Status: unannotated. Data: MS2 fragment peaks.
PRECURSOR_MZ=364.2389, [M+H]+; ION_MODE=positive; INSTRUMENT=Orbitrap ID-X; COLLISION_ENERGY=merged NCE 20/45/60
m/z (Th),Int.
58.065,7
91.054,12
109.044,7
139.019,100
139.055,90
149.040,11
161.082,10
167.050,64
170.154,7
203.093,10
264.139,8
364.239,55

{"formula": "C20H30FN3O2", "smiles": "Fc1cccc(C(=O)N2CCC(CN3CCN(C)CC3)CC2)c1OCC"}
